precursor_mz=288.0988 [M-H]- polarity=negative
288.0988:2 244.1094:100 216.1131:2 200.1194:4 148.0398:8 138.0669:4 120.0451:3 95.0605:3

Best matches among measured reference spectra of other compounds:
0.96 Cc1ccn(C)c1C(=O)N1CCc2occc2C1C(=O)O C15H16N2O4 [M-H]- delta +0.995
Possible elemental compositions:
C14H15N3O4 (-0.6 ppm), C13H18F2NO2P (+6.1 ppm), C17H14F3N (-6.1 ppm), C11H22ClF2NOS (-6.2 ppm), C8H20ClN3O6 (+7.0 ppm); 30 CHNOPSFCl formulas within 10 ppm
Which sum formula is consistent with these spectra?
C14H15N3O4
Q: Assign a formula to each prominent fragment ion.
244.1094 C13H14N3O2-; 148.0398 C8H6NO2-; 138.0669 C6H8N3O-
Structural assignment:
Cn1c(C(=O)N2CCc3occc3C2C(=O)O)cnc1C
Which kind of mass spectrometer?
Bruker timsTOF Pro 2
Collision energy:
20 eV
CCS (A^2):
177.4
